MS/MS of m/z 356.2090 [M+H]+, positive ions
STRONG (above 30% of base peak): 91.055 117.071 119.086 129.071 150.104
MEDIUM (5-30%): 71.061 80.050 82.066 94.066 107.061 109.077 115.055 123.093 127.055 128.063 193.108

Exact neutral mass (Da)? 355.2008. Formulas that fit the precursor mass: C19H25N5O2 (+2.5 ppm), C14H26ClN9 (+4.9 ppm), C13H30ClN5O4 (+8.7 ppm); 32 CHNOPSFCl formulas within 10 ppm. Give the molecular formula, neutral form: C19H25N5O2. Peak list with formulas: 150.104 C8H12N3+; 119.086 C9H11+; 91.055 C7H7+. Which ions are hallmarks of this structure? 91.055 = benzyl/tropylium. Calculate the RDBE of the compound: 10. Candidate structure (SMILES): Cc1cc(CNC(=O)N2CCc3ccccc3C2CO)nc(N(C)C)n1. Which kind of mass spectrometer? Bruker timsTOF Pro 2. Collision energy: 60 eV. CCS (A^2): 189.7.
